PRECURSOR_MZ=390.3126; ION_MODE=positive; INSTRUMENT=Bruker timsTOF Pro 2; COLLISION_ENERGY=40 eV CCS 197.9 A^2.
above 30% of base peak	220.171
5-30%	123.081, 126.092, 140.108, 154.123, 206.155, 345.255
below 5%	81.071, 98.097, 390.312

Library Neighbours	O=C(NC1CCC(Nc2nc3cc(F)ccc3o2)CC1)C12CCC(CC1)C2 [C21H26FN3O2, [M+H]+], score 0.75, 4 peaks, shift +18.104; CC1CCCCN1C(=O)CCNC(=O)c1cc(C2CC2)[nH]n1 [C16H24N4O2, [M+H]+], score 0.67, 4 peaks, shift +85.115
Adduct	[M+H]+
Neutral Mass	389.3042
Candidate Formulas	C23H39N3O2 (+2.8 ppm), C18H40ClN7 (+5.0 ppm), C28H39N (-7.5 ppm); 12 CHNOPSFCl formulas within 10 ppm
Formula	C23H39N3O2
Fragments	220.171 C14H22NO+, 206.155 C13H20NO+, 123.081 C8H11O+
Smiles	CN(C)C1CCCC(C(=O)NC2CCC(NC(=O)C=C3CCCCC3)CC2)C1
